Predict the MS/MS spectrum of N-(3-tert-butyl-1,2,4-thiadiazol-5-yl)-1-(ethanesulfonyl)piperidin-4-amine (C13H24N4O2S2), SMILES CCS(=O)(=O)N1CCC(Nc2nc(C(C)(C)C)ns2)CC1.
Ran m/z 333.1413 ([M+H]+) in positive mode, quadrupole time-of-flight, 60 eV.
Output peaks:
75.0023:5 80.0510:4 82.0661:20 83.0735:5 84.0820:100 102.0136:2 112.1132:3 116.0535:11 122.0280:6 128.0287:2 143.0515:4 158.0758:13
